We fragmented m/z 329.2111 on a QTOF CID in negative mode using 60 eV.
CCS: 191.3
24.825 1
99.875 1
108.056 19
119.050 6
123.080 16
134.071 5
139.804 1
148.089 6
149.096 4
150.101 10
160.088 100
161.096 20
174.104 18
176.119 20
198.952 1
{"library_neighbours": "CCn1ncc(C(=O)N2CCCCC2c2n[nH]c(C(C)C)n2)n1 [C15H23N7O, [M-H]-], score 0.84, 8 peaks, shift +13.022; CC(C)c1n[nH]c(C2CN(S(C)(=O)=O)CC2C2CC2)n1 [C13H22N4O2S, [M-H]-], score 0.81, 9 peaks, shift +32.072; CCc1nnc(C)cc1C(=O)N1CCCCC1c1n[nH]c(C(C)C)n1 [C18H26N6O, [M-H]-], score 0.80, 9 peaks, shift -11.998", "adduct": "[M-H]-", "candidate_formulas": "C11H28F2N6O3 (-2.2 ppm), C17H26N6O (+4.7 ppm), C17H34N2S2 (+6.2 ppm); 17 CHNOPSFCl formulas within 10 ppm", "formula": "C17H26N6O", "smiles": "Cc1nn(C)c(C)c1C(=O)N1CCCCC1c1n[nH]c(C(C)C)n1", "name": "2-[5-(propan-2-yl)-1H-1,2,4-triazol-3-yl]-1-(1,3,5-trimethyl-1H-pyrazole-4-carbonyl)piperidine"}
